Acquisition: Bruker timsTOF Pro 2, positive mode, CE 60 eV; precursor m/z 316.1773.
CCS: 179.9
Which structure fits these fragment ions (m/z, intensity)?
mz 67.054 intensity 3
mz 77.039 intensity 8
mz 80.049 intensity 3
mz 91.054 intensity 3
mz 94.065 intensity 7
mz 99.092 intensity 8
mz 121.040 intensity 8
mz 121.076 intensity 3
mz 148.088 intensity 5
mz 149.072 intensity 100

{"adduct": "[M+H]+", "formula": "C16H21N5O2", "smiles": "O=C(c1[nH]nc2c1CCCC2)N1CCN(Cc2ccon2)CC1"}
